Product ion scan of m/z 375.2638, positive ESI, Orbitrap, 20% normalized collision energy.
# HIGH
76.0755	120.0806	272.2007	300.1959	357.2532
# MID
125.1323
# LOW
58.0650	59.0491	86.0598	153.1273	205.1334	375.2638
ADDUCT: [M+H]+
FORMULA: C22H34N2O3
SMILES: CC(CO)NC(=O)C(Cc1ccccc1)NC(=O)C1CCC(C(C)C)CC1
